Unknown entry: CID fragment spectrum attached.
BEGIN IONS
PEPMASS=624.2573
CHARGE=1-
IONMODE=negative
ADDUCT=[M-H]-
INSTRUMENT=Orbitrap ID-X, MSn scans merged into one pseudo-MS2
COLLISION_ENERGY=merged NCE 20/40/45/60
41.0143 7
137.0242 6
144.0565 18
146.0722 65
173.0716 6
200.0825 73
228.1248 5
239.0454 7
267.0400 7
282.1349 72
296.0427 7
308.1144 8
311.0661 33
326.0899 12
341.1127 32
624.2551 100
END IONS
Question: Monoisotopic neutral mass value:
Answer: 625.2649
Question: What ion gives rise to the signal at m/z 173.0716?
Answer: C10H9N2O-
Question: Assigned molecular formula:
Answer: C33H35N7O6
Question: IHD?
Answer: 20
Question: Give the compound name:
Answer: CHMFL-BMX-078
Question: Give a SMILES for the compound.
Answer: C=CC(=O)Nc1cc(Nc2ncc(C(=O)Nc3cc(NC(=O)c4cc(OC)c(OC)c(OC)c4)ccc3C)c(NC)n2)ccc1C
